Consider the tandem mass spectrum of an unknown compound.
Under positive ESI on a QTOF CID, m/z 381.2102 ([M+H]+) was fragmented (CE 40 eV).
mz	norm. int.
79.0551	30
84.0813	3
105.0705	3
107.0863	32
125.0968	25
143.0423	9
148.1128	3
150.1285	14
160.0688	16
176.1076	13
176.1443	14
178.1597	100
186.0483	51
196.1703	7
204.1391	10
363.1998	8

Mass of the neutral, [M+H]+ basis: 381.2102 - 1.0073 = 380.2029 Da
formula_candidates=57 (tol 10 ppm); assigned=C19H26F2N4O2; error=+1.4 ppm; rdbe=8
Fragment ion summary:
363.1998 C19H25F2N4O+, loss of water (H2O)
196.1703 C12H22NO+, loss of C7H5F2N3O
186.0483 C7H6F2N3O+, loss of C12H21NO
160.0688 C6H8F2N3+, loss of C13H19NO2
143.0423 C6H5F2N2+, loss of C13H22N2O2
125.0968 C8H13O+, loss of C11H14F2N4O
Assign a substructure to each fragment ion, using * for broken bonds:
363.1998 *C(C)(C)CN(CC1(*)CC2CCC1C2)C(=O)NCc1nccc(C(F)F)n1
196.1703 *N1CC(C)(C)OC2(CC3CCC2C3)C1
186.0483 *C(=O)NCc1nccc(C(F)F)n1
160.0688 *NCc1nccc(C(F)F)n1
Correct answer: c1(CNC(=O)N2CC(C)(C)OC3(CC4CCC3C4)C2)nccc(C(F)F)n1 with formula C19H26F2N4O2
Remember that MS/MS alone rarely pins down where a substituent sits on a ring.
